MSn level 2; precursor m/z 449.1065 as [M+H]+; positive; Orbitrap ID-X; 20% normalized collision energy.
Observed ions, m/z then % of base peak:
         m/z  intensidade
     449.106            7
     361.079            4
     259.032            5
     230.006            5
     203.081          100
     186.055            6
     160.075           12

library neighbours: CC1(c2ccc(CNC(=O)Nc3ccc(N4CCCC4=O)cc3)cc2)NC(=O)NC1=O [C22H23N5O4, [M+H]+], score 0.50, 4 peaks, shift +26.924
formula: C20H15F3N4O5
smiles: CC1(c2ccc(CNC(=O)c3cc4c(C(F)(F)F)cc(=O)[nH]c4o3)cc2)NC(=O)NC1=O
